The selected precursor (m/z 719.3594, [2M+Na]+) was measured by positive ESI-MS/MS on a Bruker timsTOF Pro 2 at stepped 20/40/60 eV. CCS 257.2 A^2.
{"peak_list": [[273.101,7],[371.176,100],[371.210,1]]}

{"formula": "C19H25FN2O3", "smiles": "O=C(C(c1ccccc1F)N1CCOCC1)N1CCC12CCOCC2"}
